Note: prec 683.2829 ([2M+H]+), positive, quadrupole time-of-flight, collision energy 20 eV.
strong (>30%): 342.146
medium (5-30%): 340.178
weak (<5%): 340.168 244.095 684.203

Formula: C18H19N3O4
Which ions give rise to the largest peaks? 342.146 C18H20N3O4+
Count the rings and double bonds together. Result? 11
